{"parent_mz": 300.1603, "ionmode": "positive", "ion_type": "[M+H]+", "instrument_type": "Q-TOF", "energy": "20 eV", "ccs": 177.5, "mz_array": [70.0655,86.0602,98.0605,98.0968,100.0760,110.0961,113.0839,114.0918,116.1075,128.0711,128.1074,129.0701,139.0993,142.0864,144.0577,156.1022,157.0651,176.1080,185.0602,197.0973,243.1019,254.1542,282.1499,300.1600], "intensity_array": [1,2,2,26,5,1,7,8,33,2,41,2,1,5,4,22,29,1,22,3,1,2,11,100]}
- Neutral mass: 299.1521
- Ion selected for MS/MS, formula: C18H22NO3+
- What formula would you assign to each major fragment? 157.0651 C11H9O+; 128.1074 C7H14NO+; 116.1075 C6H14NO+
- Interpret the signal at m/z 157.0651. C11H9O+
- Precursor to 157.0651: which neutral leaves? C7H13NO2
- Which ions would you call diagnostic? 100.0760 = methylene-morpholinium
- Formula: C18H21NO3
- What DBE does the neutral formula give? 9
- Substructures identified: amide, benzene ring, morpholine
- Canonical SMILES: CC1CN(C(=O)COc2ccc3ccccc3c2)CC(C)O1
- What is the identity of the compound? 1-(2,6-dimethylmorpholin-4-yl)-2-(naphthalen-2-yloxy)ethan-1-one
